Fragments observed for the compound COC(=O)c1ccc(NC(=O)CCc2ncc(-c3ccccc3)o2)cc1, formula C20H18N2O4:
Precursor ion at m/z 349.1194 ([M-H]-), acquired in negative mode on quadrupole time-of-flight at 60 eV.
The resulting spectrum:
229.0888:32
200.0718:53
172.0737:47
170.0607:112
153.0582:210
152.0510:32
150.0542:152
146.0340:35
145.0669:31
144.0451:75
141.0585:430
135.0323:644
102.0335:95
94.0295:62
91.0421:1000
77.0396:62
CCS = 200.6
